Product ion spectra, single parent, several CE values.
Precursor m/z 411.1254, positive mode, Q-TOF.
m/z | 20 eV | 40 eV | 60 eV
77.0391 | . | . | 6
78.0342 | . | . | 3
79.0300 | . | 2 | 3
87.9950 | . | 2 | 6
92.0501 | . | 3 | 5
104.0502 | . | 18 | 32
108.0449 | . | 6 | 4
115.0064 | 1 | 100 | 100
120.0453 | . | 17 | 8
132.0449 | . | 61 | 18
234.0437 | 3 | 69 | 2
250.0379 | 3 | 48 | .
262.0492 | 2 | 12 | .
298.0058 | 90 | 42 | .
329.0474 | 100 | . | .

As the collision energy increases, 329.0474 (C12H14ClN4O3S+) gives way to 115.0064 (C4H4ClN2+) as the dominant ion.
Ionization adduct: [M+H]+
Peak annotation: 329.0474 C12H14ClN4O3S+; 298.0058 C11H9ClN3O3S+; 234.0437 C11H9ClN3O+; 132.0449 C8H6NO+; 120.0453 C7H6NO+; 115.0064 C4H4ClN2+; 104.0502 C7H6N+
Formula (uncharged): C18H23ClN4O3S
Compound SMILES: CN(C1CCCCC1)S(=O)(=O)c1ccc(NC(=O)Cn2cc(Cl)cn2)cc1
